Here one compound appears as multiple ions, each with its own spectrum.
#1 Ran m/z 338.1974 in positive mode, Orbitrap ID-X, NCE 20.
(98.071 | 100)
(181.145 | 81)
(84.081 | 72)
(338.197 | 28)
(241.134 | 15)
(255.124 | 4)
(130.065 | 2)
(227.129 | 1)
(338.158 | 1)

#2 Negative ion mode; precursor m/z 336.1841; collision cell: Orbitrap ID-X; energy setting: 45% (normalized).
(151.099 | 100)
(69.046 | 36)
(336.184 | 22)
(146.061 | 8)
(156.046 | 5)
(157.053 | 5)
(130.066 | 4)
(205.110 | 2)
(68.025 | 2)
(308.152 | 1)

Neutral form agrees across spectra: 337.1901 from 338.1974 as [M+H]+; 337.1914 from 336.1841 as [M-H]-.
Formula	C19H23N5O
Fragments	from the [M-H]- precursor, 157.053 C10H7NO-; 156.046 C10H6NO-; 151.099 C7H11N4-; 130.066 C9H8N-
Smiles	C(=O)(Cc1c[nH]c2ccccc12)N1CCCCC1c1nncn1CC
Name	1-[2-(4-ETHYL-4H-1,2,4-TRIAZOL-3-YL)PIPERIDIN-1-YL]-2-(1H-INDOL-3-YL)ETHAN-1-ONE
